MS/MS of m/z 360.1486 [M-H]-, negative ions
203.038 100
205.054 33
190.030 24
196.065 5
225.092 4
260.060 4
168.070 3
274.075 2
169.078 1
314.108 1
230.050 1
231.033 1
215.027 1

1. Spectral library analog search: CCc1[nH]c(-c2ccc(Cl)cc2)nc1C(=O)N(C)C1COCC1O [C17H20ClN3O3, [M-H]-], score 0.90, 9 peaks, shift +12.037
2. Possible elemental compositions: C11H26Cl2FN7O (-0.3 ppm), C19H24ClN3O2 (+0.5 ppm), C11H25ClFN5O5 (+8.4 ppm), C10H25FN5O6P (+8.9 ppm); 65 CHNOPSFCl formulas within 10 ppm
3. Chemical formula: C19H24ClN3O2
4. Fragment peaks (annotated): 260.060 C13H11ClN3O-; 205.054 C11H10ClN2-; 203.038 C11H8ClN2-
5. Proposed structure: CCc1[nH]c(-c2ccc(Cl)cc2)nc1C(=O)N1CCC(CO)CC1C
6. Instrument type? Bruker timsTOF Pro 2
7. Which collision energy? 60 eV
8. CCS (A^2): 204.6
